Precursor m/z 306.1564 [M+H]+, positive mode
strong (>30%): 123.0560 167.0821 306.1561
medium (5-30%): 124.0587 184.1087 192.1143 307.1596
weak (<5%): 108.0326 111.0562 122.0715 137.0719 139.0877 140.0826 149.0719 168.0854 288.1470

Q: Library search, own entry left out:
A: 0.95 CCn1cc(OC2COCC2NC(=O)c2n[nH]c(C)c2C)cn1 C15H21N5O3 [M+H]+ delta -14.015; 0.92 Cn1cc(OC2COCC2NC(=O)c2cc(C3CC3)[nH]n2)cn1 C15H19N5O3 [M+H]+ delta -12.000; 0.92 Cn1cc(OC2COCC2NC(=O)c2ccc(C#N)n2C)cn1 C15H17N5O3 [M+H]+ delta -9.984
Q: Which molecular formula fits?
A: C14H19N5O3
Q: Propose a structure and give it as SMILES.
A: CCc1cc(C(=O)NC2COCC2Oc2cnn(C)c2)[nH]n1
Q: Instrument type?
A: Bruker timsTOF Pro 2
Q: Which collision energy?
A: stepped 20/40/60 eV
Q: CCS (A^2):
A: 171.5
